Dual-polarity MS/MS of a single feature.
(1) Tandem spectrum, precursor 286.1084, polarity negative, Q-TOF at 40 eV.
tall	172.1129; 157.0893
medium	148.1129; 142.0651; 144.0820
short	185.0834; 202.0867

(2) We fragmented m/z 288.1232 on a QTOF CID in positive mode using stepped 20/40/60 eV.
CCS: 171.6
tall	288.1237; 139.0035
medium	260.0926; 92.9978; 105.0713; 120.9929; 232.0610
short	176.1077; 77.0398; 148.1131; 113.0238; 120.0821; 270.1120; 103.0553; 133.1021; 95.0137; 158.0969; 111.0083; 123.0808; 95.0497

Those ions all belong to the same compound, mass 287.1157 from 286.1084 as [M-H]-; 287.1159 from 288.1232 as [M+H]+.
Formula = C16H17NO4
Fragments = from the [M-H]- precursor, 172.1129 C12H14N-, 157.0893 C11H11N-, 148.1129 C10H14N-, 144.0820 C10H10N-, 142.0651 C10H8N-
Smiles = CCc1ccc(CC)c(NC(=O)c2cc(C(=O)O)co2)c1
